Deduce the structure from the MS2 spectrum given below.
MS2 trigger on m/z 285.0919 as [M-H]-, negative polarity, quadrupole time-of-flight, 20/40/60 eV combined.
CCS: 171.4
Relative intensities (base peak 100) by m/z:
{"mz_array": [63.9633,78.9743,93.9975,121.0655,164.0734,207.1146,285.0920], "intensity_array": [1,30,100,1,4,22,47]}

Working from [M-H]-: M = 285.0919 + 1.0073 = 286.0992 Da.
Accurate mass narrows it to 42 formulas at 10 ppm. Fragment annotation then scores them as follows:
C11H16FN4O2P -1.1 ppm, 99%
C12H18N2O4S +1.6 ppm, 100%
C9H19FN2O5S -2.4 ppm, 99%
C7H19ClN6O2S +4.6 ppm, 100%
Equal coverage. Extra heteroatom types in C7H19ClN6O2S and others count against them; C12H18N2O4S stands (+1.6 ppm, RDBE 5).
Proposed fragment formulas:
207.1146 C11H15N2O2-, loss of CH2O2S
93.9975 CH4NO2S-, loss of C11H13NO2
78.9743 HNO2S-, loss of C12H16NO2
Q: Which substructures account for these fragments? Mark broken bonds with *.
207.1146 *NCCNC(=O)c1ccc(COC)cc1
93.9975 *NS(C)(=O)=O
78.9743 *NS(*)(=O)=O
Our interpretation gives N-(2-methanesulfonamidoethyl)-4-(methoxymethyl)benzamide (C12H18N2O4S): COCc1ccc(C(=O)NCCNS(C)(=O)=O)cc1
